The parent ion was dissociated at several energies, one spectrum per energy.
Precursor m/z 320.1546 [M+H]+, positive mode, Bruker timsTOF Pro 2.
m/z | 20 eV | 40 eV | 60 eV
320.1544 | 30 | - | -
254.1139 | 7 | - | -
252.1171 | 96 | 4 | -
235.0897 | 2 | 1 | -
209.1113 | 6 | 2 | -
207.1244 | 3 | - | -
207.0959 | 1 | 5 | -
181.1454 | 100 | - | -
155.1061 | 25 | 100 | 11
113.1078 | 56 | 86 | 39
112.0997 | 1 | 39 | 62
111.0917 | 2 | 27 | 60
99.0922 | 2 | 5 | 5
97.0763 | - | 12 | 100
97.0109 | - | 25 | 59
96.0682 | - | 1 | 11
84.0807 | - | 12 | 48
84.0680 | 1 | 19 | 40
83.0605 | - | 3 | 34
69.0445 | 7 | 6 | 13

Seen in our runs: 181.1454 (C9H17N4+) tops the low-energy scan, 97.0763 (C5H9N2+) tops the high-energy scan.
Question: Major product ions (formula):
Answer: 252.1171 C12H18N3OS+, 181.1454 C9H17N4+, 155.1061 C7H13N3O+, 113.1078 C6H13N2+, 112.0997 C6H12N2+, 111.0917 C6H11N2+, 97.0763 C5H9N2+, 97.0109 C5H5S+
Question: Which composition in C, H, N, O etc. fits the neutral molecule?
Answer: C15H21N5OS
Question: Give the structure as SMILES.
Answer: CCN1CCN(C(=O)NCc2ccsc2)CC1c1ncc[nH]1
